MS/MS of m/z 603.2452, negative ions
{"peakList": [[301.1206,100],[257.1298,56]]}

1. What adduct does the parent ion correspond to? [2M-H]-
2. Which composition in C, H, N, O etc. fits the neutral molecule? C16H18N2O4
3. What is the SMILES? C1CC2(C1)CC(C(=O)O)(C(=O)Nc1cccc(C(N)=O)c1)C2
4. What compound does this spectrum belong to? 2-[(3-carbamoylphenyl)carbamoyl]spiro[3.3]heptane-2-carboxylic acid
5. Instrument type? Bruker timsTOF Pro 2
6. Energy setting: 20 eV
7. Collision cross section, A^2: 245.2
